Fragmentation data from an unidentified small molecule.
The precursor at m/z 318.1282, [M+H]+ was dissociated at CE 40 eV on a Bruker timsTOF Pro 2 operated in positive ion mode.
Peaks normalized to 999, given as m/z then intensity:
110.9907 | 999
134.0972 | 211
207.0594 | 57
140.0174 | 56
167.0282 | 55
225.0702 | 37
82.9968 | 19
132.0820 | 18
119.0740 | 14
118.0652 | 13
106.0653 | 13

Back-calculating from [M+H]+, 318.1282 - 1.0073 yields a neutral mass of 317.1209 Da.
Accurate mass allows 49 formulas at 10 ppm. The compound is C16H19N3O2S (+3.5 ppm, 9 rings plus double bonds).
Working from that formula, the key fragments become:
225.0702 C10H13N2O2S+, loss of C6H7N
207.0594 C10H11N2OS+, loss of C6H9NO
167.0282 C7H7N2OS+, loss of C9H13NO
140.0174 C6H6NOS+, loss of C10H14N2O
134.0972 C9H12N+, loss of C7H8N2O2S
110.9907 C5H3OS+, loss of C11H17N3O
We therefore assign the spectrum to CC(CNc1ccccc1)NC(=O)CNC(=O)c1ccsc1, a compound of formula C16H19N3O2S.
